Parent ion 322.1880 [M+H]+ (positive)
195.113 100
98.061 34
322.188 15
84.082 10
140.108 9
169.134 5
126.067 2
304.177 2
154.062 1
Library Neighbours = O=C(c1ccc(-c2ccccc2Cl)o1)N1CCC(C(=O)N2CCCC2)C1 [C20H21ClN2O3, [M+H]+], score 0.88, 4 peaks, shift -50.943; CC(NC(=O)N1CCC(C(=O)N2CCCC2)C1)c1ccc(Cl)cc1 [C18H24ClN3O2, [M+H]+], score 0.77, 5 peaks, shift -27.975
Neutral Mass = 321.1801
Candidate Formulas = C15H23N5O3 (+2.0 ppm), C13H25F2N5S (+2.6 ppm), C15H26ClF2N3 (+7.4 ppm); 16 CHNOPSFCl formulas within 10 ppm
Formula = C15H23N5O3
Precursor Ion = C15H24N5O3+
Groups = amide, methoxy, urea, pyrrolidine, pyrazole
Smiles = COc1nn(C)cc1NC(=O)N1CCC(C(=O)N2CCCC2)C1
Instrument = Bruker timsTOF Pro 2
Collision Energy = stepped 20/40/60 eV
Ccs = 251.6
